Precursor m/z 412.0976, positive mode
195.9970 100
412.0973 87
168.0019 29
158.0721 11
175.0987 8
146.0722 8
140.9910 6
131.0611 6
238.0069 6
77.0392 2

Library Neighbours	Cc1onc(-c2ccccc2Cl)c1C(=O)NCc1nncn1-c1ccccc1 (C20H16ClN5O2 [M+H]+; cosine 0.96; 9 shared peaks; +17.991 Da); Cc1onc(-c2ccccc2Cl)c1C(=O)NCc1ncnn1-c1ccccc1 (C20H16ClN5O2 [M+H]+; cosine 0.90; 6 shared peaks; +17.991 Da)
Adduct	[M+H]+
Formula	C20H15ClFN5O2
Fragments	238.0069 C11H6ClFNO2+, 195.9970 C9H4ClFNO+, 168.0019 C8H4ClFN+
Groups	amide; benzene ring; aryl fluoride; aryl chloride
Smiles	Cc1onc(-c2c(F)cccc2Cl)c1C(=O)NCc1nncn1-c1ccccc1
Instrument	Bruker timsTOF Pro 2
Collision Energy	stepped 20/40/60 eV
Ccs	190.4
